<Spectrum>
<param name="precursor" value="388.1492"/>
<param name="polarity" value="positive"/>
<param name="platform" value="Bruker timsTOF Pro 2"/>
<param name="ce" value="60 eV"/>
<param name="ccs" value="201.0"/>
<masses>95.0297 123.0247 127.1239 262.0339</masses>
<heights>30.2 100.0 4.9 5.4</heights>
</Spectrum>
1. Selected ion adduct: [M+H]+
2. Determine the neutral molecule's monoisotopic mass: 387.1417
3. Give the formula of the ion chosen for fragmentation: C20H23FN3O2S+
4. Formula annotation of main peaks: 262.0339 C13H9FNO2S+; 123.0247 C7H4FO+; 95.0297 C6H4F+
5. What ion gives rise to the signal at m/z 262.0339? C13H9FNO2S+
6. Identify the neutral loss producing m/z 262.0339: C7H14N2
7. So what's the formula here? C20H22FN3O2S
8. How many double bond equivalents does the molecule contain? 11
9. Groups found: amide; tertiary amine; benzene ring; pyrrolidine; thiophene; aryl fluoride
10. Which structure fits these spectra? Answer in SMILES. Cc1cc(NC(=O)c2cccc(F)c2)sc1C(=O)N1CC2CN(C)CC2C1
